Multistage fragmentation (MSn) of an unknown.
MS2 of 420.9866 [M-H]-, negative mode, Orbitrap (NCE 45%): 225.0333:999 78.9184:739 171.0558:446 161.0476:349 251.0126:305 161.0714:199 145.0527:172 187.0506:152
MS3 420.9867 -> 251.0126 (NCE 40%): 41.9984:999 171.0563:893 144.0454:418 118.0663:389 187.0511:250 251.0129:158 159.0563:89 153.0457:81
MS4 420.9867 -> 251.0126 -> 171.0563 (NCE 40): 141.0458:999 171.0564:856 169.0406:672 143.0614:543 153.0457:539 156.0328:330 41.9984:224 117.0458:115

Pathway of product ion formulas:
C17H14BrN2O4S- -(C7H7Br)-> C10H7N2O4S-
- Assigned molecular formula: C17H15BrN2O4S
- Identify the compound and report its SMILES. O=C1CCc2cc(S(=O)(=O)NC(=O)Cc3ccc(Br)cc3)ccc2N1
